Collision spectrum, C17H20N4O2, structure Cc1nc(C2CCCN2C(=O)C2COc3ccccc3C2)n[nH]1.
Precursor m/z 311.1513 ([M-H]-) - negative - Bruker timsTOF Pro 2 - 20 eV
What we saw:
134.0726 = 0.055
151.0988 = 1.000
176.0713 = 0.240
311.1517 = 0.378
Collision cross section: 174.9
